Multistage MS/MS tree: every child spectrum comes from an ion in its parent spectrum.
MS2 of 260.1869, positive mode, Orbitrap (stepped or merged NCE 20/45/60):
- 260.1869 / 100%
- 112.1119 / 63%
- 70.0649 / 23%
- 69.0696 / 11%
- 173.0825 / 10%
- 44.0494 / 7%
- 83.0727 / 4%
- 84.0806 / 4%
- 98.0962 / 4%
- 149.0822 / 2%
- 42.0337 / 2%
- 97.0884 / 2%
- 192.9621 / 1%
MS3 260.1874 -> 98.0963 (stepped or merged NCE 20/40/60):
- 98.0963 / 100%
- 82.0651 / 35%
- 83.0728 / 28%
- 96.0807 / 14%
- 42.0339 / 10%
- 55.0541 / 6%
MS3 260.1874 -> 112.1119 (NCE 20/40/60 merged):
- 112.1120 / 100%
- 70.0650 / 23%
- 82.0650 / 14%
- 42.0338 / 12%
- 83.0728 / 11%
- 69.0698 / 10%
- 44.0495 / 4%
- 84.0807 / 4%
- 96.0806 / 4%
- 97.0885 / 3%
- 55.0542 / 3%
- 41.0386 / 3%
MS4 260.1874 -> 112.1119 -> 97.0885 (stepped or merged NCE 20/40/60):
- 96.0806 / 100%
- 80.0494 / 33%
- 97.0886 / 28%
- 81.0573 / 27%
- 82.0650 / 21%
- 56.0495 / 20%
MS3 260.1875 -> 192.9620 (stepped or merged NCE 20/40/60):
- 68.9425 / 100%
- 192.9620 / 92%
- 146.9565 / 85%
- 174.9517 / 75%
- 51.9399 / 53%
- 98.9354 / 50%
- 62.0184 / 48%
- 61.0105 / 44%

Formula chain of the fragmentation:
C14H22N5+ -(C8H10N4)-> C6H12N+
C14H22N5+ -(C7H8N4)-> C7H14N+ -(CH3)-> C6H11N+
Q: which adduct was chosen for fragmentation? [M+H]+. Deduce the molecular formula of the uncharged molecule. C14H21N5. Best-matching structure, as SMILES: CC1CCN(C)CC1N(C)c1ncnc2[nH]ccc12.
